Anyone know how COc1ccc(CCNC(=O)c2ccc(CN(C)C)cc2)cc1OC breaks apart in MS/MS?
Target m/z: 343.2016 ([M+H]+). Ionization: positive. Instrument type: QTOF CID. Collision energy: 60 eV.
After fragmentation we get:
peak_mz | Relative intensity | label
:-: | :-: | :-:
77.0387 | 0.33 | C6H5+
91.0544 | 0.67 | C7H7+
93.0701 | 0.21 | C7H9+
103.0546 | 0.34 | C8H7+
106.0654 | 1.00 | C7H8N+
107.0496 | 0.11 | C7H7O+
119.0493 | 0.17 | C8H7O+
121.0651 | 0.33 | C8H9O+
147.0445 | 0.17 | C9H7O2+
148.0525 | 0.25 | C9H8O2+
149.0601 | 0.43 | C9H9O2+
164.0835 | 0.19 | C10H12O2+
Ion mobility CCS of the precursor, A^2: 173.3
